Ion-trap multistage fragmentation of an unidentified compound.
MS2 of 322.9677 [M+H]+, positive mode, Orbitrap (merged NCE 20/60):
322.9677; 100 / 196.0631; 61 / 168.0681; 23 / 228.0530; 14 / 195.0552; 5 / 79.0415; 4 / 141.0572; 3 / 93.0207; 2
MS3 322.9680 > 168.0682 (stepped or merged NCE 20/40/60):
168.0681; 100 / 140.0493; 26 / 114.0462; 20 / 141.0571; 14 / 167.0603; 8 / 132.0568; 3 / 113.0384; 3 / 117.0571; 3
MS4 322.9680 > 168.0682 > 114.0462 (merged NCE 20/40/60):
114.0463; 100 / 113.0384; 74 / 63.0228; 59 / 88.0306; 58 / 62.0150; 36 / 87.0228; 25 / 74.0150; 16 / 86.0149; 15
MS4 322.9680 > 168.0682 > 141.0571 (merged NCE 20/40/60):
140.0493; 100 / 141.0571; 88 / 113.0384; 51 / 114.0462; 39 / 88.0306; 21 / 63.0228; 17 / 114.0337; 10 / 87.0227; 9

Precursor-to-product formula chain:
C12H8IN2O+ -(CIO)-> C11H8N2+ -(C2H2N2)-> C9H6+
C12H8IN2O+ -(CIO)-> C11H8N2+ -(CHN)-> C10H7N+
- Identify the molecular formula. C12H7IN2O
- Report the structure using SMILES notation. Ic1ccc(-c2nc3ncccc3o2)cc1
